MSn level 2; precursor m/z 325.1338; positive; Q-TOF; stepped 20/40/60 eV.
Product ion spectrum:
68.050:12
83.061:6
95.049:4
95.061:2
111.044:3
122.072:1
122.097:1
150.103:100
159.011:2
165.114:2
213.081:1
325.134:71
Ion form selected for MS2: [M+H]+
Neutral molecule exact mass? 324.1256
Which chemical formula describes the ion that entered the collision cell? C14H21N4O3S+
Propose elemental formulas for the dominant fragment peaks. 150.103 C8H12N3+; 95.049 C6H7O+; 68.050 C4H6N+
The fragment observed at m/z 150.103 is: C8H12N3+
Loss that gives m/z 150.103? C6H9NO3S
What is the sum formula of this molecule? C14H20N4O3S
IHD? 7
Functional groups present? sulfonamide; furan
Structure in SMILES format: CCc1nc2n(n1)CCCC2NS(=O)(=O)c1cc(C)oc1C
